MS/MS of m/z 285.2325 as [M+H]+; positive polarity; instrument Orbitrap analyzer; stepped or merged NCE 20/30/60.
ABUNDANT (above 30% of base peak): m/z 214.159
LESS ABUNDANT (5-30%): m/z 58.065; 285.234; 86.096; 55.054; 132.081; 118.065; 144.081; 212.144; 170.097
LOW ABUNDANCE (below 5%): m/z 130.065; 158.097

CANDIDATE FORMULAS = C19H28N2 (-0.1 ppm), C9H26F2N8 (+1.3 ppm), C16H29FN2O (-4.1 ppm)
FORMULA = C19H28N2
FRAGMENTS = 214.159 C15H20N+; 212.144 C15H18N+; 170.097 C12H12N+; 144.081 C10H10N+; 130.065 C9H8N+; 86.096 C5H12N+; 58.065 C3H8N+; 55.054 C4H7+
SMILES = CN(C)CCCn1c2c(c3ccccc31)CCCCCC2
NAME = Iprindole
